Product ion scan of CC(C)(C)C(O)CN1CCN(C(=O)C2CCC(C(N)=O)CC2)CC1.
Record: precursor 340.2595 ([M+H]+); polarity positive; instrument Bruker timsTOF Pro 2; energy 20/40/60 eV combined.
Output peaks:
79.054 <5> <C6H7+>
81.070 <20> <C6H9+>
83.086 <14> <C6H11+>
99.092 <20> <C5H11N2+>
108.081 <5> <C7H10N+>
113.108 <9> <C6H13N2+>
126.092 <28> <C7H12NO+>
169.170 <8> <C10H21N2+>
187.181 <38> <C10H23N2O+>
295.238 <11> <C17H31N2O2+>
323.233 <49> <C18H31N2O3+>
340.260 <100> <C18H34N3O3+>
CCS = 190.7
